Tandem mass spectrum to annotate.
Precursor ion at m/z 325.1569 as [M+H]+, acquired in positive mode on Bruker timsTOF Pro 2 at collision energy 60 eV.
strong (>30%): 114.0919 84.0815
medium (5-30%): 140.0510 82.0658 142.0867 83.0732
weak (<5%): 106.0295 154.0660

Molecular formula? C16H21FN2O4
2D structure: COC(=O)C1CCCN1CCC(=O)Nc1ccc(OC)c(F)c1
